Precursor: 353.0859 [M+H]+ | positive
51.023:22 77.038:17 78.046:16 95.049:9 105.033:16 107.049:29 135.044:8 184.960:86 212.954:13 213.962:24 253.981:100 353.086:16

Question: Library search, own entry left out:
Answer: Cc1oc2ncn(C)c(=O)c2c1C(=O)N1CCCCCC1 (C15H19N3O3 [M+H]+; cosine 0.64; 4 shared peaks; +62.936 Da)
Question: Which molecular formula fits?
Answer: C16H21BrN2O2
Question: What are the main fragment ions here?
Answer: 253.981 C10H9BrNO2+, 213.962 C8H7BrO2+, 184.960 C7H6BrO+, 107.049 C7H7O+, 51.023 C4H3+
Question: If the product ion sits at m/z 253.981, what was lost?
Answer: C6H13N
Question: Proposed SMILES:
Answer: COc1cc(CNC2CCCCC2)cc(Br)c1OCC#N
Question: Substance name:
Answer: {2-bromo-4-[(cyclohexylamino)methyl]-6-methoxyphenoxy}acetonitrile
Question: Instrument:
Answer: Orbitrap ID-X, MSn scans merged into one pseudo-MS2
Question: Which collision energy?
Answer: merged NCE 20/30/40/60
